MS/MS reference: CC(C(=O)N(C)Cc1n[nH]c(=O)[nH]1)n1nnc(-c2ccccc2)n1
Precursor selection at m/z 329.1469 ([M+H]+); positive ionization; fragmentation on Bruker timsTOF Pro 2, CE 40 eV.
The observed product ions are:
77.039 / 3
83.061 / 8
86.035 / 3
96.056 / 4
98.035 / 100
104.050 / 22
111.067 / 11
112.051 / 12
118.066 / 4
126.066 / 5
129.077 / 4
139.062 / 65
145.077 / 4
149.059 / 6
155.094 / 3
165.078 / 2
166.085 / 13
180.088 / 2
188.081 / 13
CCS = 173.6
